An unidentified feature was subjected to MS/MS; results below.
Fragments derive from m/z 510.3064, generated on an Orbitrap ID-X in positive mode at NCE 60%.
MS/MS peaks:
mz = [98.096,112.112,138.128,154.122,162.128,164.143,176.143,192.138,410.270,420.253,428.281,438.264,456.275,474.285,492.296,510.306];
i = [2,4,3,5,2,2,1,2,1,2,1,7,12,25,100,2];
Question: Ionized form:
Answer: [M+H]+
Question: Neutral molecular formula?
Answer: C27H43NO8
Question: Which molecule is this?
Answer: Germine
Question: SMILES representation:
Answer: C1CC(O)C2(O)OC34CC5C6CN7CC(C)CCC7C(C)(O)C6C(O)C(O)C5(O)C3C(O)CC2C14C
